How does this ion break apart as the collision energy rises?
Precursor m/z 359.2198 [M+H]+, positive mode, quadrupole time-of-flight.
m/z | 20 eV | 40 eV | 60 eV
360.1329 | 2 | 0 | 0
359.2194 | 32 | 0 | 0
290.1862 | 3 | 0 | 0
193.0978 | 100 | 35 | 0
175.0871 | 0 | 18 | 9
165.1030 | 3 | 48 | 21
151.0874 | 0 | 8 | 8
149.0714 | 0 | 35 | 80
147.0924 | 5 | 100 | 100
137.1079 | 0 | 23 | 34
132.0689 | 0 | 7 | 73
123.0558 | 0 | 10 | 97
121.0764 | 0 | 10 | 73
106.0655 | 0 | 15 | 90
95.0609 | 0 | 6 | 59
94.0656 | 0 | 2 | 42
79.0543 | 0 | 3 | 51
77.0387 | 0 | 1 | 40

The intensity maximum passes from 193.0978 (C10H13N2O2+) at low energy to 147.0924 (C9H11N2+) at high energy.
1. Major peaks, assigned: 193.0978 C10H13N2O2+, 175.0871 C10H11N2O+, 165.1030 C9H13N2O+, 149.0714 C8H9N2O+, 147.0924 C9H11N2+, 137.1079 C8H13N2+, 132.0689 C8H8N2+, 123.0558 C6H7N2O+
2. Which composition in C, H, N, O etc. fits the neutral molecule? C18H26N6O2
3. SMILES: Cn1cc(C(=O)N2CCCC(Cn3ccnn3)C2)c(C2CCOCC2)n1
